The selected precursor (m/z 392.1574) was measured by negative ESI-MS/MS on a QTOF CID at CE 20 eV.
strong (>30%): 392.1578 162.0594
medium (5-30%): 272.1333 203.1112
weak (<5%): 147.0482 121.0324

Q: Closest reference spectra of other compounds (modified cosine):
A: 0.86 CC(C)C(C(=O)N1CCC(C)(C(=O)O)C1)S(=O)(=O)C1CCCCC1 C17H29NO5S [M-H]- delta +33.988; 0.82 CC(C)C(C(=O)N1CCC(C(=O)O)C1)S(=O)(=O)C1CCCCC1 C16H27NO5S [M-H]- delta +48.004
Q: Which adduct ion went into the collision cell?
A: [M-H]-
Q: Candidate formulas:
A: C15H25F2N5O3S (+0.2 ppm), C17H31NO5S2 (+0.8 ppm), C18H29F2NO2S2 (+9.9 ppm); 100 CHNOPSFCl formulas within 10 ppm
Q: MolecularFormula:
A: C17H31NO5S2
Q: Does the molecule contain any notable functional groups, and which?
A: amide, sulfone
Q: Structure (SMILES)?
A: CC(C)C(C(=O)N1CCC(C)S(=O)(=O)CC1)S(=O)(=O)C1CCCCC1
